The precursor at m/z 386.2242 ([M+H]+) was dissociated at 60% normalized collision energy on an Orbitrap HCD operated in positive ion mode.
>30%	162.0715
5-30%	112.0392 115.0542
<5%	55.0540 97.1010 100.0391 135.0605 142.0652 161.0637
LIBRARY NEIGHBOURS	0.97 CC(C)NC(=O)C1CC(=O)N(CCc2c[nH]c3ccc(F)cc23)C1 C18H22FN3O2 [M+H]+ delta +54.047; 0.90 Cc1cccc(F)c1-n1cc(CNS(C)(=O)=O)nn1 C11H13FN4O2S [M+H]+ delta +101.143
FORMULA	C22H28FN3O2
NAME	N-cycloheptyl-1-[2-(5-fluoro-1H-indol-3-yl)ethyl]-5-oxopyrrolidine-3-carboxamide
SMILES	O=C(NC1CCCCCC1)C1CC(=O)N(CCc2c[nH]c3ccc(F)cc23)C1
